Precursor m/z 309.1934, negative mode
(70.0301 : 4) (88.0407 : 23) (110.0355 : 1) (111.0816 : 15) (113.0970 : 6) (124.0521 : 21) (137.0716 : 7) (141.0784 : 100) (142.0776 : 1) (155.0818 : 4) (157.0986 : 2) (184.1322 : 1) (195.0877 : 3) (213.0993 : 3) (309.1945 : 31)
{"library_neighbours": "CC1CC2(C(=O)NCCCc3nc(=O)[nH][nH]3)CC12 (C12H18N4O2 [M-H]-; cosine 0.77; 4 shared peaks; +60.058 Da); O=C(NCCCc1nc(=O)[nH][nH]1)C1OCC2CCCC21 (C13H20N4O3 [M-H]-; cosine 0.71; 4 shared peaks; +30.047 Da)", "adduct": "[M-H]-", "formula": "C15H26N4O3", "fragments": "141.0784 C5H9N4O-, 124.0521 C5H6N3O-, 113.0970 C7H13O-, 111.0816 C7H11O-, 88.0407 C3H6NO2-", "smiles": "CC(OC1CCCCCC1)C(=O)NCCCc1nc(=O)[nH][nH]1", "instrument": "Bruker timsTOF Pro 2", "collision_energy": "40 eV", "ccs": "175.8"}
